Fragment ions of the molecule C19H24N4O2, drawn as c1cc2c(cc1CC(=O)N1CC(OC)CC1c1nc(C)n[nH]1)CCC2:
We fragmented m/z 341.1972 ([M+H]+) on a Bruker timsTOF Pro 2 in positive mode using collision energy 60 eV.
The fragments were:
MZ, relative abundance, assignment
68.052, 5, C4H6N+
78.035, 6, C5H4N+
84.057, 66, C3H6N3+
91.055, 43, C7H7+
93.046, 3, C5H5N2+
100.077, 7, C5H10NO+
110.072, 16, C5H8N3+
115.055, 15, C9H7+
116.063, 26, C9H8+
129.071, 12, C10H9+
131.086, 100, C10H11+
134.072, 48, C7H8N3+
